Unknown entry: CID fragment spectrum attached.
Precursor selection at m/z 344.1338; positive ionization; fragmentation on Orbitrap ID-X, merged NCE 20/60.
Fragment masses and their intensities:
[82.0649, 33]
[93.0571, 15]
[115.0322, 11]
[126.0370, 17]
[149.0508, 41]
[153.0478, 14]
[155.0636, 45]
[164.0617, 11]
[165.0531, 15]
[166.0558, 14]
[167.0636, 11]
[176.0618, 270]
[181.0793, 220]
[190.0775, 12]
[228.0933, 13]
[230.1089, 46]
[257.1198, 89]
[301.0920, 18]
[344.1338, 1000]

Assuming [M+H]+, what neutral mass results? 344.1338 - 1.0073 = 343.1265 Da.
The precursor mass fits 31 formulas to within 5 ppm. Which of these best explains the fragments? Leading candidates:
C17H18FN5S -0.5 ppm, 98%
C15H20F2N3O2P +1.2 ppm, 97%
C14H19F2N5OS -3.8 ppm, 87%
Fragment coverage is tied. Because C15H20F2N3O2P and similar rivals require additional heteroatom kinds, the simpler C17H18FN5S is chosen (-0.5 ppm; RDBE 11).
Interpreting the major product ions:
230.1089 C13H13FN3+, loss of C4H6N2S
181.0793 C9H13N2S+, loss of C8H6FN3
176.0618 C9H7FN3+, loss of C8H12N2S
155.0636 C7H11N2S+, loss of C10H8FN3
149.0508 C8H6FN2+, loss of C9H13N3S
82.0649 C5H8N+, loss of C12H11FN4S
This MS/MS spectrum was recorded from CCc1nnc(C2CCN(c3ncnc4ccc(F)cc34)CC2)s1, which has the formula C17H18FN5S.
